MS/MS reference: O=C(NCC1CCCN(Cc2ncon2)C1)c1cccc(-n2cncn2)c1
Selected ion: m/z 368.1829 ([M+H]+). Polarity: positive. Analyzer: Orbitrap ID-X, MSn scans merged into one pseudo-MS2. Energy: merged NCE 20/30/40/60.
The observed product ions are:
mass  Relative intensity
58.0649  100
110.0962  13
144.0555  8
162.0660  4
172.0505  31
298.1662  83
368.1822  23
